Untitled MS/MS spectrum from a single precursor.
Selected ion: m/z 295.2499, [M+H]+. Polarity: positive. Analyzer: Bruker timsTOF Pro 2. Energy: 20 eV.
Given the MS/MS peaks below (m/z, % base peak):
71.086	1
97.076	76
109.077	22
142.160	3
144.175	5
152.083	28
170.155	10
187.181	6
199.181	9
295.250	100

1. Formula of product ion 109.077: C6H9N2+
2. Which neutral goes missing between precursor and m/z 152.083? C9H21N
3. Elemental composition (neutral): C16H30N4O
4. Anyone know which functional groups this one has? urea; pyrazole
5. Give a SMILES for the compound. Cc1n[nH]c(C)c1CNC(=O)N(CC(C)C)CC(C)(C)C
